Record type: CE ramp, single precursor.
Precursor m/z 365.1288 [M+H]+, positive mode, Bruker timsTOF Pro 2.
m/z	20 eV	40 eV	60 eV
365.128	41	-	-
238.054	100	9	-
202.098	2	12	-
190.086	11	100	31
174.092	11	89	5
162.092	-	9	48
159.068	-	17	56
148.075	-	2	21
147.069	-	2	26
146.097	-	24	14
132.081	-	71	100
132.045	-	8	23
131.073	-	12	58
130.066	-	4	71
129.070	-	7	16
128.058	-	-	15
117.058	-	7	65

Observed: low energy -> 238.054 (C11H12NO3S+) base peak; high energy -> 132.081 (C9H10N+) base peak.
{"fragments": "238.054 C11H12NO3S+; 174.092 C11H12NO+; 162.092 C10H12NO+; 146.097 C10H12N+; 132.081 C9H10N+; 132.045 C8H6NO+; 131.073 C9H9N+; 130.066 C9H8N+", "formula": "C16H20N4O4S", "smiles": "c12ccc(S(=O)(=O)Nc3nnc(C(C)C)o3)cc1C(C)(C)CC(=O)N2", "name": "4,4-dimethyl-2-oxo-N-[5-(propan-2-yl)-1,3,4-oxadiazol-2-yl]-1,2,3,4-tetrahydroquinoline-6-sulfonamide"}
